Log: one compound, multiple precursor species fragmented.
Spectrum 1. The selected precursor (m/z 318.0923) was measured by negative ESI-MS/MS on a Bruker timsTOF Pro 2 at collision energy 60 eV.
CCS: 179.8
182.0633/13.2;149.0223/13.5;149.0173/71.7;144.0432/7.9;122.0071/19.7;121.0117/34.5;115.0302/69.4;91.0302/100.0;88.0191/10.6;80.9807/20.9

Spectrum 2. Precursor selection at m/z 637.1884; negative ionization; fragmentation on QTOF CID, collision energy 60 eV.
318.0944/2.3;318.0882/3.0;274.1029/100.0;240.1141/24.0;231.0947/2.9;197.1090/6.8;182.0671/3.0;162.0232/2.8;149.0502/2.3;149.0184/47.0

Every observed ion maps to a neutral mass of 319.0996 from 318.0923 as [M-H]-, 319.0978 from 637.1884 as [2M-H]-.
So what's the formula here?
C15H17N3O3S
Major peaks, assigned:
from the [M-H]- precursor, 182.0633 C9H12NOS-; 149.0173 C7H5N2S-; 122.0071 C6H4NS-; 80.9807 C4HS-
Can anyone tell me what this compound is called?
4-methyl-1-[5-(1H-pyrazol-3-yl)thiophene-2-carbonyl]piperidine-2-carboxylic acid
2D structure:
c1cc(-c2ccc(C(=O)N3CCC(C)CC3C(=O)O)s2)n[nH]1
